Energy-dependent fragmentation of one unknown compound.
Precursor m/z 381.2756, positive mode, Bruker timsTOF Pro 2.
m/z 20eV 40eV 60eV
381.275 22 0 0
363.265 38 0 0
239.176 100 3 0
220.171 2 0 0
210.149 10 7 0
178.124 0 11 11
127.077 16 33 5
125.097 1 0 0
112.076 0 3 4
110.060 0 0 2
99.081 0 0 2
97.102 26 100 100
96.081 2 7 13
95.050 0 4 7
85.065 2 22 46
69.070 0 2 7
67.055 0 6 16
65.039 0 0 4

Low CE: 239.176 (C13H23N2O2+) most intense. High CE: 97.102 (C7H13+) most intense.
- Which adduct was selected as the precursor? [M+H]+
- What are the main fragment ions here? 363.265 C21H35N2O3+, 239.176 C13H23N2O2+, 210.149 C12H20NO2+, 178.124 C11H16NO+, 127.077 C7H11O2+, 97.102 C7H13+, 96.081 C6H10N+, 85.065 C5H9O+
- What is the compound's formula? C21H36N2O4
- SMILES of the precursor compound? CCC1(C(=O)N2CCC(O)(CNC(=O)C3(CCOC)CC3)CC2)CCCC1
